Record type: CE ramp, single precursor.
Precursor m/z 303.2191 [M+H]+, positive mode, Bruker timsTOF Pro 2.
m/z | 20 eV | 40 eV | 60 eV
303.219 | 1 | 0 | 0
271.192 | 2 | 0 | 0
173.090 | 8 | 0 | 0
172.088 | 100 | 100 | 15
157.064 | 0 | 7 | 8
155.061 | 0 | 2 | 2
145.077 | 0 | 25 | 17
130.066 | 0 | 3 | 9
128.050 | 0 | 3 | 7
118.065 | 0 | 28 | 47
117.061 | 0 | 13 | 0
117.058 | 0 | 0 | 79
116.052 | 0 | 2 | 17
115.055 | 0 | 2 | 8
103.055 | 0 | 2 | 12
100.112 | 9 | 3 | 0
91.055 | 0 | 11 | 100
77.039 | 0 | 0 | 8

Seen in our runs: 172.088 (C10H10N3+) tops the low-energy scan, 91.055 (C7H7+) tops the high-energy scan.
{"formula": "C17H26N4O", "smiles": "N(CC(CC)(CC)OC)C(C)c1ccc(-n2cncn2)cc1"}
